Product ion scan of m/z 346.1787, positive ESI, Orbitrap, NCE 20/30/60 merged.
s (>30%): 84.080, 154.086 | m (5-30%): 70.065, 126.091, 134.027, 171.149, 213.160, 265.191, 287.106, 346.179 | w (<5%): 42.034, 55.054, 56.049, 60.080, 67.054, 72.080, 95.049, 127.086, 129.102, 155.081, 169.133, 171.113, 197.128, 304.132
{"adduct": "[M+H]+", "candidate_formulas": "C9H28N7O3PS (+0.7 ppm), C18H24ClN5 (-1.7 ppm), C15H27N3O4S (-2.3 ppm), C16H28NO5P (+2.6 ppm); 25 CHNOPSFCl formulas within 5 ppm", "formula": "C15H27N3O4S", "smiles": "CC(C)N1C(=O)CN(C(=O)CC2(C)CCS(=O)(=O)N2)CC1(C)C"}
